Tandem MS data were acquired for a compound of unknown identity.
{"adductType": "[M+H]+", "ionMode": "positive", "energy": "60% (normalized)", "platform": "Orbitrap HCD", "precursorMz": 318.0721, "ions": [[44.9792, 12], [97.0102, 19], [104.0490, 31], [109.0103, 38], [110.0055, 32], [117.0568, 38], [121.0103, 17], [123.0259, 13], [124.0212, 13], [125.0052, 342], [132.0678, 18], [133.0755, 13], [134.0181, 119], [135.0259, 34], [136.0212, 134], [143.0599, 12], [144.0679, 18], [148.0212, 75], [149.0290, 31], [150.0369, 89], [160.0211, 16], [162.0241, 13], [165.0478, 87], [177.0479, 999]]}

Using [M+H]+, the arithmetic 318.0721 - 1.0073 gives 317.0648 Da for M.
Only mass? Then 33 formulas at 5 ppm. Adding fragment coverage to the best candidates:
C12H13F2N3O3S +0.8 ppm, 100%
C15H15N3OS2 -2.6 ppm, 100%
C15H12FN3O2S +4.4 ppm, 100%
Rather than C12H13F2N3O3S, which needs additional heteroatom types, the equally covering C15H15N3OS2 is selected (-2.6 ppm, RDBE 10).
Given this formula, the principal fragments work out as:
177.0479 C9H9N2S+, loss of C6H7NOS
165.0478 C8H9N2S+, loss of C7H7NOS
148.0212 C8H6NS+, loss of C7H10N2OS
136.0212 C7H6NS+, loss of C8H10N2OS
125.0052 C6H5OS+, loss of C9H11N3S
Explained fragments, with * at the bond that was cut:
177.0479 *Cc1cc(-c2cccs2)nn1C
165.0478 *c1cc(-c2cccs2)nn1C
125.0052 *C(=O)c1cc(C)cs1
Candidate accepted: Cc1csc(C(=O)NCc2cc(-c3cccs3)nn2C)c1, C15H15N3OS2.
